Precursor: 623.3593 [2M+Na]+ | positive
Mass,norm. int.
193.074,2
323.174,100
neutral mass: 300.1838
formula: C18H24N2O2
smiles: c1ccc2[nH]cc(CCNC(=O)C3(OC)CCCCC3)c2c1
instrument: Bruker timsTOF Pro 2
collision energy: 60 eV
ccs: 236.9
